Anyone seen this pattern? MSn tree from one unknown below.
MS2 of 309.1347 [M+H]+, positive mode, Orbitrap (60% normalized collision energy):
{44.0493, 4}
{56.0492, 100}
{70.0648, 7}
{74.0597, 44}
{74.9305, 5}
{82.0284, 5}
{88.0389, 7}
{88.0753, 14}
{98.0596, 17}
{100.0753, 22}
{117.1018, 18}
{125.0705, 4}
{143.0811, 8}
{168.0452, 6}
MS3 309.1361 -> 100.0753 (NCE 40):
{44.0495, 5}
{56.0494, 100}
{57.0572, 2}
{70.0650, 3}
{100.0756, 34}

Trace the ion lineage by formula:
C14H18FN4O3+ -(C9H8FN3O2)-> C5H10NO+
1. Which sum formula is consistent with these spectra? C14H17FN4O3
2. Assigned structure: NCC1CN(C(=O)NCc2noc3ccc(F)cc23)CCO1
